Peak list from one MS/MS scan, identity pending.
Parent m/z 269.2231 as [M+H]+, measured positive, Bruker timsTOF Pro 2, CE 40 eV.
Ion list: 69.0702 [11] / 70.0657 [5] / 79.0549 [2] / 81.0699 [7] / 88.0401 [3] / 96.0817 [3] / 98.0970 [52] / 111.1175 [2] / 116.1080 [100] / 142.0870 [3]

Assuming [M+H]+, subtracting the adduct gives 269.2231 - 1.0073 = 268.2158 Da for the neutral.
Even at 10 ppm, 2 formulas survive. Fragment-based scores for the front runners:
C15H28N2O2 +2.8 ppm, 100%
C8H25FN8O +8.5 ppm, 55%
Fragment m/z 142.0870 (C7H12NO2+) is derivable from C15H28N2O2 only; C8H25FN8O lacks the atoms for it.
We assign C15H28N2O2, which fits the MS/MS peaks best (+2.8 ppm; RDBE = 3).
Peak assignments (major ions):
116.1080 C6H14NO+, loss of C9H15NO
98.0970 C6H12N+, loss of C9H17NO2
81.0699 C6H9+, loss of C9H20N2O2
70.0657 C4H8N+, loss of C11H21NO2
69.0702 C5H9+, loss of C10H20N2O2
The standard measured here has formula C15H28N2O2 and structure CC1CCCC(NC(=O)N2CCCC(CO)C2)C1C.
Some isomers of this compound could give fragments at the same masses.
